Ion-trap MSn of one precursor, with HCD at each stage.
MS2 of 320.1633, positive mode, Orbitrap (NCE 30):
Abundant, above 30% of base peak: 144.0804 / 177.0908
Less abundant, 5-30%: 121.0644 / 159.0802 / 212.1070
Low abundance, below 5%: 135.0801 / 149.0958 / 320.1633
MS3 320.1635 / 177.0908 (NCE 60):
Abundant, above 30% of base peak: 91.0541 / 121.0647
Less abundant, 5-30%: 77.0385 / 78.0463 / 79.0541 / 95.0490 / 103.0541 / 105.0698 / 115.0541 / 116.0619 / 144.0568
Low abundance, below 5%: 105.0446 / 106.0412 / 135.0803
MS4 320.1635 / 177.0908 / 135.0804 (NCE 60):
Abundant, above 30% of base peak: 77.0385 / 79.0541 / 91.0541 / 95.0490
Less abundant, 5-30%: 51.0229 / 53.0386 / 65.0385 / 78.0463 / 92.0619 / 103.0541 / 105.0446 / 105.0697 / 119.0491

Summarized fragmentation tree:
C21H22NO2+, minus C10H9N gives C11H13O2+, minus C2H2O gives C9H11O+
{"adduct": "[M+H]+", "formula": "C21H21NO2", "smiles": "COc1ccc(CCCC(=O)Nc2ccc3ccccc3c2)cc1"}
